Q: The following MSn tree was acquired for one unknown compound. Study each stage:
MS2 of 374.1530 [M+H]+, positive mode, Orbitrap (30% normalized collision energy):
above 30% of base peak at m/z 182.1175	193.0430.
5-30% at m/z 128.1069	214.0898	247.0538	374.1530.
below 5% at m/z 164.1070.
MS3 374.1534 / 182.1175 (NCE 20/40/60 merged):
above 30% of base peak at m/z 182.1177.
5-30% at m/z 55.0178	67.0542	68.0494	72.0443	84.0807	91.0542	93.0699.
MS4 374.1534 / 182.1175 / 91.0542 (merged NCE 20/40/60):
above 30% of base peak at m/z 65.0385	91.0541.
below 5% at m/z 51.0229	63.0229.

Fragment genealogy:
C19H24N3O3S+, minus C9H8N2OS gives C10H16NO2+, minus C3H9NO2 gives C7H7+
formula	C19H23N3O3S
smiles	c12ccccc1[nH]c(CSCCC(=O)N1C3CCC1CC(O)C3)nc2=O
